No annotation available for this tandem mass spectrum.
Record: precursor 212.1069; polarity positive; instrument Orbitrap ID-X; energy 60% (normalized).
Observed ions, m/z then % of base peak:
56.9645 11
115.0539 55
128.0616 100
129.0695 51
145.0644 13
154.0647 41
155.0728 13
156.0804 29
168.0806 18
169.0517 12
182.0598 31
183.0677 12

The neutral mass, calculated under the [M+H-H2O]+ assumption, is 212.1069 + 17.0033 = 229.1102 Da.
Within 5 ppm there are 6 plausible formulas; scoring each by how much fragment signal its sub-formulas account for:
C14H15NO2 -0.4 ppm, 97%
C5H17FN5O2P -0.9 ppm, 71%
C6H17ClFN5O -1.6 ppm, 14%
Top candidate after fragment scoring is C14H15NO2 at -0.4 ppm with RDBE 8.
Main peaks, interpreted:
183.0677 C12H9NO+, loss of C2H5
182.0598 C12H8NO+, loss of C2H6
169.0517 C11H7NO+, loss of C3H7
168.0806 C12H10N+, loss of C2H4O
156.0804 C11H10N+, loss of C3H4O
155.0728 C11H9N+, loss of C3H5O
154.0647 C11H8N+, loss of C3H6O
The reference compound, CCn1cc(-c2ccccc2)c(C(=O)O)c1C, has the formula C14H15NO2.
